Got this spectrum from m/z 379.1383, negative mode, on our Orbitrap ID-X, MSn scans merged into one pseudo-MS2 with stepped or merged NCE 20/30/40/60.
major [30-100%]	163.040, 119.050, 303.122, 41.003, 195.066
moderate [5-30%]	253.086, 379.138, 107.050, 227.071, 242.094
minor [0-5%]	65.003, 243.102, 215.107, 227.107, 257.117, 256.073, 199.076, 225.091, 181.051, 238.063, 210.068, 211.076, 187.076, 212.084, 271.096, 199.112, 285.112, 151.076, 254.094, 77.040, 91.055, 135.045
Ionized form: [M-H]-. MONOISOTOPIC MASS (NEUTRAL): 380.1471. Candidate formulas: C23H22ClFN2 (+0.1 ppm), C15H26ClFN4O2S (+1.8 ppm), C20H23ClF2N2O (-2.9 ppm), C13H22F6N4S (-3.6 ppm), C19H24O8 (-4.1 ppm); 58 CHNOPSFCl formulas within 5 ppm. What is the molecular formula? C19H24O8. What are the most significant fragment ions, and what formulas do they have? 303.122 C17H19O5-; 253.086 C16H13O3-; 227.071 C14H11O3-; 195.066 C10H11O4-; 163.040 C9H7O3-; 119.050 C8H7O-; 107.050 C7H7O-; 41.003 C2HO-. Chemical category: Benzenoids > Benzene and substituted derivatives > Benzoic acids and derivatives. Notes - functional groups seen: ester; ketone; phenol; alcohol; methoxy; benzene ring. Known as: methyl 2-(4,5-dihydroxy-6-methoxy-3,6-dimethyl-2-oxocyclohex-3-en-1-yl)oxy-4-hydroxy-3,6-dimethylbenzoate. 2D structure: COC(=O)c1c(C)cc(O)c(C)c1OC1C(=O)C(C)=C(O)C(O)C1(C)OC. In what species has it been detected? Penicillium roseopurpureum.
